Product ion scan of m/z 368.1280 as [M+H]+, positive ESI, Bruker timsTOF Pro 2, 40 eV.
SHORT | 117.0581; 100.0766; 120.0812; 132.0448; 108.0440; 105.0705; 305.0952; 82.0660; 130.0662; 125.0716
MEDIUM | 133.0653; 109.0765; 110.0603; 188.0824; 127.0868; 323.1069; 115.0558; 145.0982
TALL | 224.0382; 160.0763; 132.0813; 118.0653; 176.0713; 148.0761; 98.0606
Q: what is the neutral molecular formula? C16H21N3O5S
Identify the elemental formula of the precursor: C16H22N3O5S+
Interpreted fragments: 224.0382 C10H10NO3S+, 160.0763 C10H10NO+, 132.0813 C9H10N+
Inferred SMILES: NC(=O)C1(O)CCN(S(=O)(=O)c2ccc3c(c2)CCCC(=O)N3)CC1
What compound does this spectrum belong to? 4-hydroxy-1-[(2-oxo-2,3,4,5-tetrahydro-1H-1-benzazepin-7-yl)sulfonyl]piperidine-4-carboxamide
